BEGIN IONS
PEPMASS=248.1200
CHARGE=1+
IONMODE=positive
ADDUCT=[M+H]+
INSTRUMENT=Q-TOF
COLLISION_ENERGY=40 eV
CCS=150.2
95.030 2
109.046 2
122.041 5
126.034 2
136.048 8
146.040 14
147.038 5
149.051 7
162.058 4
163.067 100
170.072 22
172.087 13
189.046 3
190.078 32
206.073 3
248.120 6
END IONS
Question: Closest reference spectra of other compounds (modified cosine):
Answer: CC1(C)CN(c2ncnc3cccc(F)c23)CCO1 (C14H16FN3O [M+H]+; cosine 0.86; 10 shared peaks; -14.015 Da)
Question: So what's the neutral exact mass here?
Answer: 247.1121
Question: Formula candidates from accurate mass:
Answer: C10H15F2N3O2 (-2.1 ppm), C13H14FN3O (+2.6 ppm), C7H16F3N3O3 (-6.7 ppm); 12 CHNOPSFCl formulas within 10 ppm
Question: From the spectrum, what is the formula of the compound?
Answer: C13H14FN3O
Question: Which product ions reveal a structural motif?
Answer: 109.046 = fluorobenzyl
Question: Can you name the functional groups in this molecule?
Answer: benzene ring; morpholine; pyrimidine; aryl fluoride
Question: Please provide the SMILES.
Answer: CC1COCCN1c1ncnc2cccc(F)c12
